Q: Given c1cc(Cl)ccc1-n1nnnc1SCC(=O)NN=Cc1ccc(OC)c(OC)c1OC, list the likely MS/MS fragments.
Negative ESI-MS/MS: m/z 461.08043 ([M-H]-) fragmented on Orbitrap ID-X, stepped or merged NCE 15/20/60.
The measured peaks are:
42.00919 33
60.97464 11
61.98764 28
70.98277 5
71.99058 3
72.97460 86
115.02927 10
151.00559 100
210.98347 20
223.97997 11
224.98777 15
268.00458 2
418.06102 53
